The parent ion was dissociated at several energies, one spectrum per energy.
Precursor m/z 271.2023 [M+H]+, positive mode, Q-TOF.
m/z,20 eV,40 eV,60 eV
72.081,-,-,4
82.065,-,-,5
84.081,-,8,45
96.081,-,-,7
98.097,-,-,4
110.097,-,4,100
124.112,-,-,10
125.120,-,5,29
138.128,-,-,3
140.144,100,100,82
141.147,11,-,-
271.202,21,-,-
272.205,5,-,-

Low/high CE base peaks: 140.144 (C9H18N+) / 110.097 (C7H12N+).
- Fragmentation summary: 140.144 C9H18N+, 125.120 C8H15N+, 110.097 C7H12N+, 84.081 C5H10N+
- What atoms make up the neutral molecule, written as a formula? C14H26N2O3
- Top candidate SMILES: CC(C)C(C(=O)N(C)C(C)C(=O)O)N1CCCCC1
